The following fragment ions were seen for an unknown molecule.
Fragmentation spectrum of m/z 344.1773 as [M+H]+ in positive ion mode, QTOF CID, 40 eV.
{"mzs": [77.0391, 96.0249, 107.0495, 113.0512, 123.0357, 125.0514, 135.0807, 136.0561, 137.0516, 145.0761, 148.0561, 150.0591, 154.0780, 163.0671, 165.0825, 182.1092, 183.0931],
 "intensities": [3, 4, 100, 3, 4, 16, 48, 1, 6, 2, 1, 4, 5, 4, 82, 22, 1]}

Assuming [M+H]+, what neutral mass results? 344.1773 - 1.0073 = 343.1700 Da.
formula_candidates=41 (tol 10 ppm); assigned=C19H22FN3O2; error=+1.2 ppm; rdbe=10
Product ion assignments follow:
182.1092 C9H13FN3+, loss of C10H10O2
165.0825 C9H10FN2+, loss of C10H13NO2
135.0807 C9H11O+, loss of C10H12FN3O
125.0514 C6H6FN2+, loss of C13H17NO2
107.0495 C7H7O+, loss of C12H16FN3O; hydroxybenzyl
Give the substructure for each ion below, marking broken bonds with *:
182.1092 *NC1CCN(c2ncccc2F)C1
165.0825 *C1CCN(c2ncccc2F)C1
135.0807 *Cc1ccc(OCC)cc1
Structure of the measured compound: 2-(4-ethoxyphenyl)-N-[1-(3-fluoropyridin-2-yl)pyrrolidin-3-yl]acetamide, C19H22FN3O2, CCOc1ccc(CC(=O)NC2CCN(c3ncccc3F)C2)cc1.
